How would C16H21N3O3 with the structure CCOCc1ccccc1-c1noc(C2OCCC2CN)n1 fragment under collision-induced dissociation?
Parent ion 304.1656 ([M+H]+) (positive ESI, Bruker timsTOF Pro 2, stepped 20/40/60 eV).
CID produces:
**over 30%** 258.1246 [C14H16N3O2+] 131.0609 [C8H7N2+]
**5 to 30%** 304.1668 [C16H22N3O3+] 104.0498 133.0763 [C8H9N2+] 96.0445 177.1026 [C10H13N2O+] 132.0445
Collision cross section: 168.2
